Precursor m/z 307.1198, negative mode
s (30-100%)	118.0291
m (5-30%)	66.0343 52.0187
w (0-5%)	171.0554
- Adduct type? [M-H]-
- Candidate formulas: C17H16N4O2 (-0.8 ppm), C9H20N6O4S (+1.3 ppm), C12H19F3N4S (-3.8 ppm); 20 CHNOPSFCl formulas within 5 ppm
- So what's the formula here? C17H16N4O2
- Product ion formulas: 66.0343 C4H4N-; 52.0187 C3H2N-
- Top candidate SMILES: O=C(NCCn1cccc1)c1[nH]nc2c1COc1ccccc1-2
- Instrument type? Orbitrap ID-X
- Collision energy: 60% (normalized)
